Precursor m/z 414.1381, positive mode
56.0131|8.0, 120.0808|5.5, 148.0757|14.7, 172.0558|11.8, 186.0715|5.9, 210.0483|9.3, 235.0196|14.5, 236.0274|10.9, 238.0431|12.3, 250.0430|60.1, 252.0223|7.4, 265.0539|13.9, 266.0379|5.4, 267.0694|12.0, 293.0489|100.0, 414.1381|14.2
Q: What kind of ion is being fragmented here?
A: [M+H]+
Q: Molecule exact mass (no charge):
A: 413.1306
Q: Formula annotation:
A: C22H21ClFN3O2
Q: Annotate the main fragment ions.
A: 293.0489 C14H11ClFN2O2+; 267.0694 C13H13ClFN2O+; 265.0539 C13H11ClFN2O+; 250.0430 C13H10ClFNO+; 238.0431 C12H10ClFNO+; 236.0274 C12H8ClFNO+; 172.0558 C11H7FN+; 148.0757 C9H10NO+
Q: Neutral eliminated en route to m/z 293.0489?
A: C8H11N
Q: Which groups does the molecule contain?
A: urea, benzene ring, pyridine, aryl fluoride, aryl chloride
Q: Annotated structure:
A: Cc1ccc(C)c(NC(=O)N2CCc3c(c(=O)c4ccc(Cl)c(F)c4n3C)C2)c1
Q: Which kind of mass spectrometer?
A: Orbitrap ID-X, MSn scans merged into one pseudo-MS2
Q: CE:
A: merged NCE 20/30/40/60
